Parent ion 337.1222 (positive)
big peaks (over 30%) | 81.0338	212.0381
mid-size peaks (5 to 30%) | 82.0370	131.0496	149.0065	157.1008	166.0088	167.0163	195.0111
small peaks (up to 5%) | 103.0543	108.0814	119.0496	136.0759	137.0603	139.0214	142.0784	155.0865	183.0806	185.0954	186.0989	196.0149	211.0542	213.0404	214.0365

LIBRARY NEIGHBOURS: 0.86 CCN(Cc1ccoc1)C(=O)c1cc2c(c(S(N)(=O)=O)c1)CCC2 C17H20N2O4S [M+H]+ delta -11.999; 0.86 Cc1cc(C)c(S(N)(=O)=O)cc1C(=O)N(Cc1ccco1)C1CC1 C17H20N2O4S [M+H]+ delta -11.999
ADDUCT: [M+H]+
NEUTRAL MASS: 336.1144
CANDIDATE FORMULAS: C15H18FN4O2P (-0.6 ppm), C16H20N2O4S (+1.6 ppm), C9H23ClFN4O4P (+5.9 ppm), C7H19F3N8S2 (+6.9 ppm); 77 CHNOPSFCl formulas within 10 ppm
FORMULA: C16H20N2O4S
FRAGMENTS: 212.0381 C9H10NO3S+; 195.0111 C9H7O3S+; 167.0163 C8H7O2S+; 166.0088 C8H6O2S+; 81.0338 C5H5O+
SMILES: CCN(Cc1ccoc1)C(=O)c1cc(C)c(C)c(S(N)(=O)=O)c1
INSTRUMENT: Bruker timsTOF Pro 2
COLLISION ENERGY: 40 eV
CCS: 180.2
